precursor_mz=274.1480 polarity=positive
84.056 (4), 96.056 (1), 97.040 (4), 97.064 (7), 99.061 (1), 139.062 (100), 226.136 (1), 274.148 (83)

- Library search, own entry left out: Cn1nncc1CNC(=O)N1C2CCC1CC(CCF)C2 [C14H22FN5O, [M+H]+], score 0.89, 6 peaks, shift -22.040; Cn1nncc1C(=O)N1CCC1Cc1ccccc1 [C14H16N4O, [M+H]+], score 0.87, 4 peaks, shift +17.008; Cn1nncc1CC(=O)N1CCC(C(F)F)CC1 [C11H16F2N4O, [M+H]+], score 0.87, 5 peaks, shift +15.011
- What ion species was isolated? [M+H]+
- MolecularFormula: C11H17F2N5O
- Note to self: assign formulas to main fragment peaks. 139.062 C5H7N4O+, 97.064 C6H9O+, 97.040 C4H5N2O+, 84.056 C3H6N3+
- Suggested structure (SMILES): n1(C)nncc1CNC(=O)NC1CCC(F)(F)CC1
- Name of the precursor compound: 1-(4,4-difluorocyclohexyl)-3-[(1-methyl-1H-1,2,3-triazol-5-yl)methyl]urea
- Which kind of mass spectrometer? Bruker timsTOF Pro 2
- Energy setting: stepped 20/40/60 eV
- CCS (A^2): 169.8
